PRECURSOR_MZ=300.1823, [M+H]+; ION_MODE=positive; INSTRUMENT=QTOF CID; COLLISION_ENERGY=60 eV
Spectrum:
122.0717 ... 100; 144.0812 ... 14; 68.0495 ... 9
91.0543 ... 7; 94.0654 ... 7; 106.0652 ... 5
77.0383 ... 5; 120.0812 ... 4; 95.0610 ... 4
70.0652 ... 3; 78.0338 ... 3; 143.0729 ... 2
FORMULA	C16H21N5O
SMILES	CC(C)c1ccccc1NC(=O)NC1CCCn2ncnc21
